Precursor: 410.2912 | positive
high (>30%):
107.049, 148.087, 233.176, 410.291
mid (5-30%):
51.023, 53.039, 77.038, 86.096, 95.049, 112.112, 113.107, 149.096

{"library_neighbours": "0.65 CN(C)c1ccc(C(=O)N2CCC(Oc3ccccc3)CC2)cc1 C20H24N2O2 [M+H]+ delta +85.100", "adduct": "[M+H]+", "neutral_mass": "409.2842", "candidate_formulas": "C24H35N5O (-0.6 ppm), C16H37ClFN9 (-1.3 ppm), C21H44FNOS2 (-2.2 ppm); 12 CHNOPSFCl formulas within 5 ppm", "formula": "C24H35N5O", "precursor_ion": "C24H36N5O+", "fragments": "233.176 C13H21N4+, 149.096 C10H13O+, 148.087 C8H10N3+, 113.107 C6H13N2+, 112.112 C7H14N+, 107.049 C7H7O+, 77.038 C6H5+, 53.039 C4H5+", "smiles": "CCCN1CCN(c2ncc3c(n2)CCN(Cc2ccc(OC(C)C)cc2)C3)CC1", "name": "1-(6-{[4-(PROPAN-2-YLOXY)PHENYL]METHYL}-5H,6H,7H,8H-PYRIDO[4,3-D]PYRIMIDIN-2-YL)-4-PROPYLPIPERAZINE", "instrument": "Orbitrap ID-X, MSn scans merged into one pseudo-MS2", "collision_energy": "NCE 20/30/40/60 merged"}
